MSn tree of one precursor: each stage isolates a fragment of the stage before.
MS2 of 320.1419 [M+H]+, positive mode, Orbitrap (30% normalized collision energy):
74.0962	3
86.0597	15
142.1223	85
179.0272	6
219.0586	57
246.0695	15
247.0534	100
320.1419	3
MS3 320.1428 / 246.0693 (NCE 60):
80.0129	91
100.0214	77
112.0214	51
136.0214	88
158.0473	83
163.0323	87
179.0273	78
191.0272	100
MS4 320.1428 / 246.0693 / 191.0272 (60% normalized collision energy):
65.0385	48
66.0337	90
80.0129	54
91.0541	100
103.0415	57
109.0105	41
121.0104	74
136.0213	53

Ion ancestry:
C16H22N3O2S+, minus C4H10O gives C12H12N3OS+, minus C3H5N gives C9H7N2OS+
What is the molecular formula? C16H21N3O2S. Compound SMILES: c1(=O)ccc(-c2cccs2)nn1CCCC(=O)NC(C)CC.
